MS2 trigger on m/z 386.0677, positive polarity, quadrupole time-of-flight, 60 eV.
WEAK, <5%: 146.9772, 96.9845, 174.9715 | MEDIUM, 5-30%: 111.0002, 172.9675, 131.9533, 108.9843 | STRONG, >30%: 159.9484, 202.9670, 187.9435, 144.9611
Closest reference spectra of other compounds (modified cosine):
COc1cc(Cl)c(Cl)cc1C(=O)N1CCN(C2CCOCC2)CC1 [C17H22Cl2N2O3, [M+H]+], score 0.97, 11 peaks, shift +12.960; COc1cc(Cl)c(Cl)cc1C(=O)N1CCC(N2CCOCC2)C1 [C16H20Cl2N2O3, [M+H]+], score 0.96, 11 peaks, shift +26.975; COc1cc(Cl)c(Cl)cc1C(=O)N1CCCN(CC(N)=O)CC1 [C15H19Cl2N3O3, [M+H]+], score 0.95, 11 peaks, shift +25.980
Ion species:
[M+H]+
Chemical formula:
C16H17Cl2N3O4
Peak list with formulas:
202.9670 C8H5Cl2O2+, 146.9772 C6H5Cl2+, 144.9611 C6H3Cl2+, 131.9533 C5H2Cl2+, 111.0002 C6H4Cl+, 108.9843 C6H2Cl+
List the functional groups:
amide, methoxy, benzene ring, pyrrolidine, aryl chloride
Structure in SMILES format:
COc1cc(Cl)c(Cl)cc1C(=O)N1CC(OC)CC1c1nc(C)no1
